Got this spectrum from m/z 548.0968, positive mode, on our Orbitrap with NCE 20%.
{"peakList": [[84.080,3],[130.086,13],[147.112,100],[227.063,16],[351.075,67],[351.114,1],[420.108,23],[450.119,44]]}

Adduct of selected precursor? [M+H]+. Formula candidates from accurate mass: C26H18ClN5O7 (+0.1 ppm), C23H20F2N5O5PS (+0.8 ppm), C27H13F4N5O4 (-1.5 ppm), C23H17F4N7OS2 (+4.2 ppm); 330 CHNOPSFCl formulas within 5 ppm. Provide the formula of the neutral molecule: C23H20F2N5O5PS. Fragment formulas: 450.119 C23H18F2N5OS+, 420.108 C22H16F2N5S+. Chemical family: Benzene and substituted derivatives / Phenylpropanes. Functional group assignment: nitrile, phosphate, benzene ring, thiazole, aryl fluoride. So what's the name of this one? Fosravuconazole. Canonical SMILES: CC(c1nc(-c2ccc(C#N)cc2)cs1)C(Cn1cncn1)(OCOP(=O)(O)O)c1ccc(F)cc1F.
